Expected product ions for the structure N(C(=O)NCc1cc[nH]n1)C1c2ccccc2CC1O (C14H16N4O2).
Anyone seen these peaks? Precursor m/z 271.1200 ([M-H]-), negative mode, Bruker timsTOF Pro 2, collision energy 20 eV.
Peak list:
LOW, 0-5%: 130.0657 146.0598 156.0446. MID, 5-30%: 148.0772 174.0557 253.1104 271.1203. HIGH, 30-100%: 96.0570 122.0361.
Collision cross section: 175.6
